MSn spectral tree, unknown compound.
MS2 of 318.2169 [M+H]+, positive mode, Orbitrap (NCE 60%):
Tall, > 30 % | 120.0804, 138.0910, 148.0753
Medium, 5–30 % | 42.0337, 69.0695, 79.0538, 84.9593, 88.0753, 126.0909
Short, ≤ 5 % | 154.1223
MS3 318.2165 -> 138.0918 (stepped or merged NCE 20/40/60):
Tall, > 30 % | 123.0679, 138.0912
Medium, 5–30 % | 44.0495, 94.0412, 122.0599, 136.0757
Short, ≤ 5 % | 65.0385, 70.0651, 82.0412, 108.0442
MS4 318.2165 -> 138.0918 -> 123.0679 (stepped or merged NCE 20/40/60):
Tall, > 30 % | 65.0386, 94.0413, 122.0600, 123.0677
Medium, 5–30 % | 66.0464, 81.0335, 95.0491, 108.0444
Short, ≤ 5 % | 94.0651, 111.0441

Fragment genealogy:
C18H28N3O2+ -(C10H16N2O)-> C8H12NO+ -(CH3)-> C7H9NO+
1. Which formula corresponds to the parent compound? C18H27N3O2
2. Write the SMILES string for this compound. CN(C)c1cccc(C(=O)NCC2(N3CCOCC3)CCC2)c1
